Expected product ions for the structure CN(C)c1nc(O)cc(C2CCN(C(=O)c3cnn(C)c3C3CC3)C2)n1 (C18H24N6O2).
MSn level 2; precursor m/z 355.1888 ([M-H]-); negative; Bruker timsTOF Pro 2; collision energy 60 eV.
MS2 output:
strong (>30%): 164.0835 178.1001 207.1244
medium (5-30%): 133.0403 134.0733 135.0568 205.1080 205.1136
Collision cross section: 187.4
